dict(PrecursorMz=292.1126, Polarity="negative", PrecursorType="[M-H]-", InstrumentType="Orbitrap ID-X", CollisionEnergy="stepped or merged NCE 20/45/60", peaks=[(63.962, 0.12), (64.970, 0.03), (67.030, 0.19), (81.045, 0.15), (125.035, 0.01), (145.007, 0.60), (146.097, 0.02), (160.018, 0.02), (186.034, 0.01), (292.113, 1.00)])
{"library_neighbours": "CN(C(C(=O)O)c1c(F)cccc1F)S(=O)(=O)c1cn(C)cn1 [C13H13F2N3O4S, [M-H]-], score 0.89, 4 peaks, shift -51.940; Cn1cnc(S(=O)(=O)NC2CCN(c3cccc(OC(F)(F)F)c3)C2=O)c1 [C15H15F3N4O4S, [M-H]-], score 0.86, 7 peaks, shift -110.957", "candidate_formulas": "C14H19N3O2S (+0.3 ppm), C14H16F5N (-1.4 ppm), C9H14F3N7O (-4.5 ppm), C9H19F4N3OS (+4.7 ppm); 12 CHNOPSFCl formulas within 5 ppm", "formula": "C14H19N3O2S", "smiles": "Cc1cc(C)cc(C(C)NS(=O)(=O)c2cn(C)cn2)c1"}
